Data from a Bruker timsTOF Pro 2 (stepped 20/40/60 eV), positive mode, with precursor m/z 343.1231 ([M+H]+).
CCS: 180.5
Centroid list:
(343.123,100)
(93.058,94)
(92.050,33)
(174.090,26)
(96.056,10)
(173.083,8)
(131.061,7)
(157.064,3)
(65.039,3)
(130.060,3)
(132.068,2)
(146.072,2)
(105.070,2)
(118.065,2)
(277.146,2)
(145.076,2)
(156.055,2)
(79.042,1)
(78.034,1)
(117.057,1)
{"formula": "C17H18N4O2S", "groups": "aniline nitrogen; sulfonamide; benzene ring; pyridine; pyrazole", "smiles": "CCc1ccc(S(=O)(=O)Nc2ccn(Cc3ccccn3)n2)cc1"}
